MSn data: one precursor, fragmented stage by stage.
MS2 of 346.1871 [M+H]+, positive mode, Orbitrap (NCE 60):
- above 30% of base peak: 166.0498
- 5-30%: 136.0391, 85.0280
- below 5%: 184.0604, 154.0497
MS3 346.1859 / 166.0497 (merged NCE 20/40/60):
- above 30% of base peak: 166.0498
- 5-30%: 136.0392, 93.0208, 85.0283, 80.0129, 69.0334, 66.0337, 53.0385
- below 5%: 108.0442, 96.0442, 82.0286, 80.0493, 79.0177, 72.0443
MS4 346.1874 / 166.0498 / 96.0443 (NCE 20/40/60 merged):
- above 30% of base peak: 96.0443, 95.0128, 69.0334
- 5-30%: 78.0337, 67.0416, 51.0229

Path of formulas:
C17H24N5O3+, minus C9H16N4 gives C8H8NO3+, minus C3H2O2 gives C5H6NO+
State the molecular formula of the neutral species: C17H23N5O3
Which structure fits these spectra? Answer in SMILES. n1[nH]c(CC)nc1C1CCN(C(=O)c2ccc(OC)nc2OC)CC1
Which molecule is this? 3-[4-(5-ETHYL-4H-1,2,4-TRIAZOL-3-YL)PIPERIDINE-1-CARBONYL]-2,6-DIMETHOXYPYRIDINE
